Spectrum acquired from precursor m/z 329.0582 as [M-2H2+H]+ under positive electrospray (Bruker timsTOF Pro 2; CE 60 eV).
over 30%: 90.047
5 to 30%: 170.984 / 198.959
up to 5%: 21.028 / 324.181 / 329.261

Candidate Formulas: C16H16N2O4S (-2.6 ppm), C12H12N8O2S (+5.5 ppm), C9H13F5N6S (-6.1 ppm), C8H16Cl2F2N8 (-6.3 ppm); 87 CHNOPSFCl formulas within 10 ppm
Formula: C16H16N2O4S
Smiles: n1c(C(=O)O)csc1CNC(=O)CC1CCOc2ccccc21
